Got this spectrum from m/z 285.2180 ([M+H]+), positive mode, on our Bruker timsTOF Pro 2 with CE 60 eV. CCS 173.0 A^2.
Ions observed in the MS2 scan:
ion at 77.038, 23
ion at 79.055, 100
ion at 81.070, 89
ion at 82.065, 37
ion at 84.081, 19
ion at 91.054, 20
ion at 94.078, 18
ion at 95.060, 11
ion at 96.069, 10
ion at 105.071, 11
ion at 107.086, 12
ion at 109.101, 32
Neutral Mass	284.2100
Fragments	109.101 C8H13+, 107.086 C8H11+, 95.060 C5H7N2+, 94.078 C7H10+, 84.081 C5H10N+, 82.065 C5H8N+, 81.070 C6H9+, 79.055 C6H7+
Formula	C15H28N2O3
Smiles	CCOC1CC(NC(=O)C2(N)CC(O)C2)C1(CC)CC
